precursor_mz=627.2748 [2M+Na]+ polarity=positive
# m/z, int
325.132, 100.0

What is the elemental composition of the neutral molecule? C17H19FN2O2. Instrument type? Bruker timsTOF Pro 2. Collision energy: 40 eV. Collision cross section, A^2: 235.4.
